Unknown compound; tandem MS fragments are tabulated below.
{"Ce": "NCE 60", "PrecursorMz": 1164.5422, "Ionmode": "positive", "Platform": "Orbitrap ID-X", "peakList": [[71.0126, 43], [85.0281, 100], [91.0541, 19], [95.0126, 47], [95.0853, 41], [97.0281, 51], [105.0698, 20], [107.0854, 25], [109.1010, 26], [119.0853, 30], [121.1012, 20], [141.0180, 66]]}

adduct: [M+NH4]+
formula: C54H82O26
rdbe: 14
groups: carboxylic acid; alcohol; glycoside
smiles: CC1OC(OC2C(OC3C(OC4C(OC5CCC6(C)C(CCC7(C)C6CC=C6C8CC(C)(C(=O)O)CCC8(C)CCC67C)C5(C)CO)OC(C(=O)O)C(O)C4O)OC(C(=O)O)C(O)C3O)OC(C(=O)O)C(O)C2O)C(O)C(O)C1O
